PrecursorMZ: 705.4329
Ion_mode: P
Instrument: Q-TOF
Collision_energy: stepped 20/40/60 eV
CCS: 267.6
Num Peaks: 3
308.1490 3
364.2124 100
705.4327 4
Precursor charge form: [2M+Na]+
What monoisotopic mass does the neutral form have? 341.2216
Best-fit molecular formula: C19H27N5O
Annotated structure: C1CCC(n2cccn2)CN1C(=O)c1cc(C2CC2)nn1C(C)(C)C
Compound: 1-(1-tert-butyl-3-cyclopropyl-1H-pyrazole-5-carbonyl)-3-(1H-pyrazol-1-yl)piperidine
